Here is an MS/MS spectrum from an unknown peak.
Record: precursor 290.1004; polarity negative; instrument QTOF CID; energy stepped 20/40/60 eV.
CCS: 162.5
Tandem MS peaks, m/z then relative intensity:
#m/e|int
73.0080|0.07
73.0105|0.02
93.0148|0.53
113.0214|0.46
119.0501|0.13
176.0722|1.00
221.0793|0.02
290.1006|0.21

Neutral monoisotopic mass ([M-H]-): 290.1004 + 1.0073 = 291.1077 Da
Elemental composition C16H15F2NO2 (+2.0 ppm, RDBE 9), picked from 31 formulas within 10 ppm.
The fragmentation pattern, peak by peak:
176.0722 C10H10NO2-, loss of C6H4F2
119.0501 C8H7O-, loss of C8H7F2NO
113.0214 C6H3F2-, loss of C10H11NO2
93.0148 C6H2F-, loss of C10H12FNO2
73.0080 C6H-, loss of C10H13F2NO2
Parts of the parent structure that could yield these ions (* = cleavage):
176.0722 *C(=O)NCCCc1ccc(O)cc1
119.0501 *CCc1ccc(O)cc1
113.0214 *c1ccc(F)cc1F
73.0080 *c1ccc(*)cc1
Here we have 2,4-difluoro-N-[3-(4-hydroxyphenyl)propyl]benzamide, C16H15F2NO2, whose SMILES is O=C(NCCCc1ccc(O)cc1)c1ccc(F)cc1F.
